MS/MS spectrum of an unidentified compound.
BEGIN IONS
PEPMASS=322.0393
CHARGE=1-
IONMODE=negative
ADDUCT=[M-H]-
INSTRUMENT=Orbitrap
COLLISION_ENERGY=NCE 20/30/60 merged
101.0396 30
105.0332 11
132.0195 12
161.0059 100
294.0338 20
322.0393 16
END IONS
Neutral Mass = 323.0477
Formula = C15H9N5O2S
Groups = amide; benzene ring; pyridine
Smiles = n12cccc(NC(=O)c3cc4ccccc4c(=O)s3)c1nnn2
